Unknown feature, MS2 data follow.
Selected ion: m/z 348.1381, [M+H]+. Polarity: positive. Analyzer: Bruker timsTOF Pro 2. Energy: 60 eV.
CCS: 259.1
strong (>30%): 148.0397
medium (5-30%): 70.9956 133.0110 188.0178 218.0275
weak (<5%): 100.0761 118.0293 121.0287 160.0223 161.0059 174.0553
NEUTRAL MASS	347.1304
DIAGNOSTIC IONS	100.0761 = methylene-morpholinium
FORMULA	C17H21N3O3S
RDBE	9
NAME	{[2-(1,3-dioxaindan-5-yl)-1,3-thiazol-4-yl]methyl}[(4-methylmorpholin-2-yl)methyl]amine
SMILES	CN1CCOC(CNCc2csc(-c3ccc4c(c3)OCO4)n2)C1
